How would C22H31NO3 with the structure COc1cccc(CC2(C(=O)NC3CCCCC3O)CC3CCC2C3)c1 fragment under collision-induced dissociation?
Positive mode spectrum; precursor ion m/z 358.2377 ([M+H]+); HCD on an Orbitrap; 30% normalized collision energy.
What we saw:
- Tall (above 30% of base peak): 215.1433 [C15H19O+]
- Medium (5-30%): 98.0961 [C6H12N+] 121.0646 [C8H9O+]
- Short (below 5%): 116.1067 [C6H14NO+] 147.0803 [C10H11O+]
